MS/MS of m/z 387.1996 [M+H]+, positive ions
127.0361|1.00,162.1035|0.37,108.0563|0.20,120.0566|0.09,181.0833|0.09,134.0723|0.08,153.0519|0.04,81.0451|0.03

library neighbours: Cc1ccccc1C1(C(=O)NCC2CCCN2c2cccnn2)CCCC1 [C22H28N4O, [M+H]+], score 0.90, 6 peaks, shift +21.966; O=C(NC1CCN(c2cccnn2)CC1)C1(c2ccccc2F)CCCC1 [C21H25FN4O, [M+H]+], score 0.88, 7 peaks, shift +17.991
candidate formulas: C21H24F2N4O (+1.3 ppm), C19H29F2N2O2P (-3.0 ppm), C10H27ClN10O4 (+4.7 ppm); 77 CHNOPSFCl formulas within 10 ppm
formula: C21H24F2N4O
rdbe: 11
smiles: O=C(NCC1CCCN1c1cccnn1)C1(c2cc(F)cc(F)c2)CCCC1
instrument: Bruker timsTOF Pro 2
collision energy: 60 eV
ccs: 193.2
